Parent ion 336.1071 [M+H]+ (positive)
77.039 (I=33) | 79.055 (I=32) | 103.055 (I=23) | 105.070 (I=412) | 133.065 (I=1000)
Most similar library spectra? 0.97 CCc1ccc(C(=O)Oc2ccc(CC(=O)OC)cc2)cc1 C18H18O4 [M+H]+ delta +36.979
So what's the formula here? C17H18FNO3S
Top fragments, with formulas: 133.065 C9H9O+, 105.070 C8H9+, 77.039 C6H5+
Anything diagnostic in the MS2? 77.039 = phenyl
Deduced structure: Cc1cccc(C(=O)Nc2ccc(CS(C)(=O)=O)c(F)c2)c1C
Which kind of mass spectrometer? Bruker timsTOF Pro 2
Collision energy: 40 eV
Collision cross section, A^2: 184.6
